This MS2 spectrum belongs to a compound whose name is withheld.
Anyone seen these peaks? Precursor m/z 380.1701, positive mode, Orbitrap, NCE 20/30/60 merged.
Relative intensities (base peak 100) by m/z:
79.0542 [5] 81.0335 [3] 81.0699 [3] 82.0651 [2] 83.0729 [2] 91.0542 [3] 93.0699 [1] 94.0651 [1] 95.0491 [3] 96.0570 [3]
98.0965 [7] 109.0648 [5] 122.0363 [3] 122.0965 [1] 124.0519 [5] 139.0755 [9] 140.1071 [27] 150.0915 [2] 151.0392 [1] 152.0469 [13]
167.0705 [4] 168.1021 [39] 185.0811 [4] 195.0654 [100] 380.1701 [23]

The [M+H]+ assignment implies a neutral mass of 380.1701 - 1.0073 = 379.1628 Da.
Considering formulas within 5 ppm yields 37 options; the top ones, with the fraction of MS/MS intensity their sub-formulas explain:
C17H27F2NO4S -0.2 ppm, 100%
C19H25NO7 -0.7 ppm, 100%
C13H26N5O6P +2.0 ppm, 100%
C12H25N7O5S -2.5 ppm, 100%
C12H22FN7O6 +3.3 ppm, 100%
Candidate C19H25NO7 preferred (-0.7 ppm, RDBE 8); candidates such as C13H26N5O6P achieve the same coverage only with more heteroatom kinds.
Taking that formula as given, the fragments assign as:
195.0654 C10H11O4+, loss of C9H15NO3
168.1021 C9H14NO2+, loss of C10H12O5
152.0469 C8H8O3+, loss of C11H18NO4
140.1071 C8H14NO+, loss of C11H12O6
139.0755 C8H11O2+, loss of C11H15NO5
124.0519 C7H8O2+, loss of C12H18NO5
109.0648 C7H9O+, loss of C12H17NO6
98.0965 C6H12N+, loss of C13H14O7
79.0542 C6H7+, loss of C13H19NO7
Compound: O(C)c1cc(C(=O)OC2(C(=O)O)CC3CCC(C2)N3C)cc(OC)c1OC; Formula: C19H25NO7
